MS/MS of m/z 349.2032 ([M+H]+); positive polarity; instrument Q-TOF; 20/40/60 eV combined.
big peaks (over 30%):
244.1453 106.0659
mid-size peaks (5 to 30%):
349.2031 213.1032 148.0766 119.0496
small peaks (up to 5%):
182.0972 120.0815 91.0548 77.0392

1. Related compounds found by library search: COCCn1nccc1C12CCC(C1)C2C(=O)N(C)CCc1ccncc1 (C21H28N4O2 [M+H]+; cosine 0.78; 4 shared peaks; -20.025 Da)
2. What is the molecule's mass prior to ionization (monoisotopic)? 348.1950
3. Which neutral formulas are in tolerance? C15H29ClF4N2 (+1.1 ppm), C21H24N4O (+2.6 ppm), C15H26F2N4O3 (-3.9 ppm); 32 CHNOPSFCl formulas within 10 ppm
4. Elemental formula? C21H24N4O
5. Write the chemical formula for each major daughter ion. 244.1453 C14H18N3O+, 148.0766 C9H10NO+, 106.0659 C7H8N+
6. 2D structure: Cc1cc(C)n(Cc2cccc(C(=O)N(C)CCc3ccncc3)c2)n1
